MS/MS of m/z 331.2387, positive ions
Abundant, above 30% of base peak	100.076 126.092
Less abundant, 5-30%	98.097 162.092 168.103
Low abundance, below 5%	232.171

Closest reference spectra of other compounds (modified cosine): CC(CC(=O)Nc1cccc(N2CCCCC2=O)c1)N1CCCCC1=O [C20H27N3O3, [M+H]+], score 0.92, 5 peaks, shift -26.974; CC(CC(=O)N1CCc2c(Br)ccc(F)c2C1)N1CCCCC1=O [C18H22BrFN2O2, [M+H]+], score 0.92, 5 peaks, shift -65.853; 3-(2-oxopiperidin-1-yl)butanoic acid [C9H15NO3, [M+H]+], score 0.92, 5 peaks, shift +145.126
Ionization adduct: [M+H]+
Formula: C20H30N2O2
Which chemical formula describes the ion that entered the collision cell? C20H31N2O2+
Give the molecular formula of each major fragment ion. 168.103 C9H14NO2+; 162.092 C10H12NO+; 126.092 C7H12NO+; 100.076 C5H10NO+; 98.097 C6H12N+
What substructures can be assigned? amide, lactam, benzene ring
SMILES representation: CC(CC(=O)N(CC(C)(C)C)c1ccccc1)N1CCCCC1=O
Instrument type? Bruker timsTOF Pro 2
Which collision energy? 40 eV
Collision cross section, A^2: 184.0
